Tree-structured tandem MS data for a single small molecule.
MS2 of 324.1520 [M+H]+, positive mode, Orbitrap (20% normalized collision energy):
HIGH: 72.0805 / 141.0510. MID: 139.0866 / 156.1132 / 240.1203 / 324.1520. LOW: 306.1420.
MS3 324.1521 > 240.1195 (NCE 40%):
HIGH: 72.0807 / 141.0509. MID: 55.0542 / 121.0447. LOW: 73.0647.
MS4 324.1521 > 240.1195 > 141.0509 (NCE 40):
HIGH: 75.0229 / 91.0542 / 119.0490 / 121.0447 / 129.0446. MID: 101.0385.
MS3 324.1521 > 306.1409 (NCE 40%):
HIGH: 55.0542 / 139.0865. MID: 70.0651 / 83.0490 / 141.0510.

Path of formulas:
C16H20F2N3O2+ -(C3H4N2O)-> C13H16F2NO+ -(C5H9NO)-> C8H7F2+
C16H20F2N3O2+ -(H2O)-> C16H18F2N3O+
What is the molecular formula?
C16H19F2N3O2
Assigned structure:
Cc1noc(C(NC(=O)C(C)c2c(F)cccc2F)C(C)C)n1
